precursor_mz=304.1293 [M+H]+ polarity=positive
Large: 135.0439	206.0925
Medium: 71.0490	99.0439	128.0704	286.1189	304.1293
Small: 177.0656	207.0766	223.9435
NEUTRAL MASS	303.1219
FORMULA	C15H17N3O4
FRAGMENTS	286.1189 C15H16N3O3+, 206.0925 C10H12N3O2+, 99.0439 C5H7O2+
NAME	N-{[5-(4-METHOXYPHENYL)-1,2,4-OXADIAZOL-3-YL]METHYL}OXOLANE-3-CARBOXAMIDE
SMILES	o1nc(CNC(=O)C2CCOC2)nc1-c1ccc(OC)cc1
INSTRUMENT	Orbitrap ID-X
COLLISION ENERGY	20% (normalized)
